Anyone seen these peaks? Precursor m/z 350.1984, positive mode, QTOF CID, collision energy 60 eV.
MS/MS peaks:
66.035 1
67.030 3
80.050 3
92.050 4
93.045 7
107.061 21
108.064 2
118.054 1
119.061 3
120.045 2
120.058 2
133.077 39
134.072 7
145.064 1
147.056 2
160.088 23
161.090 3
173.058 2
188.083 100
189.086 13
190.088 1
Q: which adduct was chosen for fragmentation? [M+H]+. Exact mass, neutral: 349.1903. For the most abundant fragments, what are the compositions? 188.083 C10H10N3O+; 160.088 C9H10N3+; 93.045 C5H5N2+. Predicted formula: C20H23N5O. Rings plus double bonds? 12. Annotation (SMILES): Cc1cc(C)n2nc(C)c(C(=O)N3CC(N)C(c4ccccc4)C3)c2n1.
